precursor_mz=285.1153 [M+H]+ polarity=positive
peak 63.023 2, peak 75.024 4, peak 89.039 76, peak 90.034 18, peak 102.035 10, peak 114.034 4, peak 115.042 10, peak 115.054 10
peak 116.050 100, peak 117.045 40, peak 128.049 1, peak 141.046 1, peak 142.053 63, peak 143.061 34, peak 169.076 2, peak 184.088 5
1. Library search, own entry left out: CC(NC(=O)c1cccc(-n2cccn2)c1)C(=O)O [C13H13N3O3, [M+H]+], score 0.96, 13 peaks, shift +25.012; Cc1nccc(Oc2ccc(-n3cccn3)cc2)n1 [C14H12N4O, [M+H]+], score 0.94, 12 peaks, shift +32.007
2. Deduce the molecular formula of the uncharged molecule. C15H13FN4O
3. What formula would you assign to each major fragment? 143.061 C9H7N2+, 142.053 C9H6N2+, 90.034 C6H4N+
4. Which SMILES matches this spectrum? Cc1nc(C)c(F)c(Oc2ccc(-n3cccn3)cc2)n1
5. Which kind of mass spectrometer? Bruker timsTOF Pro 2
6. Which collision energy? 60 eV
7. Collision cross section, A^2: 169.8
